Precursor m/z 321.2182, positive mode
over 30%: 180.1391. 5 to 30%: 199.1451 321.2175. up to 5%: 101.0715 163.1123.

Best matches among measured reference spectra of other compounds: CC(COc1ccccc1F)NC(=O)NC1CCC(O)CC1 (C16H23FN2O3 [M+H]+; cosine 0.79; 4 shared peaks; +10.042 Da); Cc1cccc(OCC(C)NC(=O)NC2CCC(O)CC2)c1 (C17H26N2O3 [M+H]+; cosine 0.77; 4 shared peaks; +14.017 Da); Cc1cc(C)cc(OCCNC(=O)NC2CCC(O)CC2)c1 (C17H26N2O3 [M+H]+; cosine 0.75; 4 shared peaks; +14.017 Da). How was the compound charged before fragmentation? [M+H]+. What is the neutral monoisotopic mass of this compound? 320.2100. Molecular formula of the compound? C18H28N2O3. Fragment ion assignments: 199.1451 C10H19N2O2+; 180.1391 C11H18NO+; 163.1123 C11H15O+. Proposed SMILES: Cc1cccc(C)c1OCC(C)NC(=O)NC1CCC(O)CC1. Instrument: Bruker timsTOF Pro 2. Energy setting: 20 eV. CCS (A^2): 185.7.
